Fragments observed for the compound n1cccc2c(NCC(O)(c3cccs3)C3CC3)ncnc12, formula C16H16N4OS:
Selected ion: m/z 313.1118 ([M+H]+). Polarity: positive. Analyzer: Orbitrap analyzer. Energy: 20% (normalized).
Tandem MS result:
- HIGH: 295.1008 [C16H15N4S+]
- MID: 147.0659 [C7H7N4+] 228.0586 278.0745 [C16H12N3S+]
- LOW: 149.0414 [C9H9S+] 268.0901 313.1109 [C16H17N4OS+]
